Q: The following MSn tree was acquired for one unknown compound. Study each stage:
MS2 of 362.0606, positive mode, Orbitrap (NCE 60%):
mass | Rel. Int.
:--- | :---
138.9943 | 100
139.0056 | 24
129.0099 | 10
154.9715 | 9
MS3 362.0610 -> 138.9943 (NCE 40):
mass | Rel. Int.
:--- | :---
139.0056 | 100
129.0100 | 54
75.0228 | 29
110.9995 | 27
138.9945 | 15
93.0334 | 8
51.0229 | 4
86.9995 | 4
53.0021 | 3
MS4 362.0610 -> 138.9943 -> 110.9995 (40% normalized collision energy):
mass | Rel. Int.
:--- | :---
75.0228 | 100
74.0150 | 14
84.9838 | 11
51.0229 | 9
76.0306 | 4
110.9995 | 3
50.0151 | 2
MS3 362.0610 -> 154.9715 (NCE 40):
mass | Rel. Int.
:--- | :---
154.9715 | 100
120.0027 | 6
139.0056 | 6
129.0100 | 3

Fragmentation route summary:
C18H17ClNO3S+ -(C11H13NO2S)-> C7H4ClO+ -(CO)-> C6H4Cl+
Q: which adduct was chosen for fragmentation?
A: [M+H]+
Q: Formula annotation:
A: C18H16ClNO3S
Q: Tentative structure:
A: c1cc(Cl)ccc1C(=O)Oc1ccccc1C(=S)N1CCOCC1
Q: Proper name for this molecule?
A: 2-(4-morpholinylcarbothioyl)phenyl 4-chlorobenzoate
